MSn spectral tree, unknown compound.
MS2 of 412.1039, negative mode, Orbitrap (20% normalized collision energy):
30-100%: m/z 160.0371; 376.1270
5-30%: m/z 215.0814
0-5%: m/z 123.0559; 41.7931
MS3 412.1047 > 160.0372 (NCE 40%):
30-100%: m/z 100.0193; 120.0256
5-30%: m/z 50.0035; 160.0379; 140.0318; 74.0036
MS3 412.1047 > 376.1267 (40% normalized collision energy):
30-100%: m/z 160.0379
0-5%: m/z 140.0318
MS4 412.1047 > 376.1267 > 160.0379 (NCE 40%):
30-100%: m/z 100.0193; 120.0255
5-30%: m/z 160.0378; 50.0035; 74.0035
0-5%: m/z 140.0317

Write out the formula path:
C19H18ClF3N3O2- -(C12H13ClN2O2)-> C7H5F3N-
C19H18ClF3N3O2- -(ClH)-> C19H17F3N3O2- -(C12H12N2O2)-> C7H5F3N-
ADDUCT: [M+Cl]-
FORMULA: C19H18F3N3O2
SMILES: O=C(NCC1CC(=O)N(c2ccccc2)C1)Nc1ccccc1C(F)(F)F
